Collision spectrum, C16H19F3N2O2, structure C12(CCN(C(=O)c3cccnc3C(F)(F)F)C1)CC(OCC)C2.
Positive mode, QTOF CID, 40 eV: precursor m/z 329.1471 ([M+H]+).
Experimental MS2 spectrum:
Strong: 146.022 [C6H3F3N+]	174.017 [C7H3F3NO+]. Medium: 77.040	91.055	93.071	95.013	128.030 [C6H4F2N+]	156.026 [C7H4F2NO+]	183.037 [C8H5F2N2O+]	263.101. Weak: 189.002	223.087 [C14H11N2O+].
Collision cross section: 171.7
